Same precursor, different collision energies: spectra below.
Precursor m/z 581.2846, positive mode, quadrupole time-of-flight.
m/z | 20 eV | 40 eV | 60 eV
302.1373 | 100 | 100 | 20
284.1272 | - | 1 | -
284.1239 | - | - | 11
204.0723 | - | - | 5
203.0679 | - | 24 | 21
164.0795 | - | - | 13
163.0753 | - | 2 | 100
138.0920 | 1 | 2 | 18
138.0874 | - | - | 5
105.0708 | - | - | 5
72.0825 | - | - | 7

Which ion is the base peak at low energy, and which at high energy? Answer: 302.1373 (C15H21NNaO4+) and 163.0753 (C10H11O2+), respectively.
Which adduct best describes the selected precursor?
[2M+Na]+
Peak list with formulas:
302.1373 C15H21NNaO4+; 163.0753 C10H11O2+
Formula:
C15H21NO4
Elucidated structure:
C(CC)N(CC(=O)O)C(=O)c1cc(C)c(OC)c(C)c1
